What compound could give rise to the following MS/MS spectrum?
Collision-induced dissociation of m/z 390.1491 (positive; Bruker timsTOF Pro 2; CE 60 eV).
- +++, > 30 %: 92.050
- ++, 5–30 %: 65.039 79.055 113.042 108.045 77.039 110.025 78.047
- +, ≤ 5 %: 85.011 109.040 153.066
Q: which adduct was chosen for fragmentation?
[M+H]+
Proposed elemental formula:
C19H23N3O4S
Give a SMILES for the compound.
Cc1conc1C(=O)N1CCOC2(CCS(=O)(=Nc3ccccc3)CC2)C1
Name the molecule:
4-(4-methyl-1,2-oxazole-3-carbonyl)-9-(phenylimino)-1-oxa-9lambda6-thia-4-azaspiro[5.5]undecan-9-one
